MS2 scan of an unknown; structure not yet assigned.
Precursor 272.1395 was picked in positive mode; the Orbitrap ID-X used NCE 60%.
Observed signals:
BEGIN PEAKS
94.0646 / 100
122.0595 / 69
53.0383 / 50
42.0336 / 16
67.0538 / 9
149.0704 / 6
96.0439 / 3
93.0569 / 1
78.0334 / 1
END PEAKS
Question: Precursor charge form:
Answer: [M+H]+
Question: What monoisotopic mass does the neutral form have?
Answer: 271.1321
Question: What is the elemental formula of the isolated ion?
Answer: C15H18N3O2+
Question: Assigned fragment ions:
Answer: 122.0595 C7H8NO+, 94.0646 C6H8N+, 42.0336 C2H4N+
Question: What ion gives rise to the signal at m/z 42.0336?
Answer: C2H4N+
Question: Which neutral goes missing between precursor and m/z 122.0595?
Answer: C8H10N2O
Question: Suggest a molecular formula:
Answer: C15H17N3O2
Question: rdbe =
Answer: 9
Question: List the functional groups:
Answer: amide; pyridine
Question: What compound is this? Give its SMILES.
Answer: CCN(C(=O)c1oc(C2CC2)nc1C)c1ccncc1
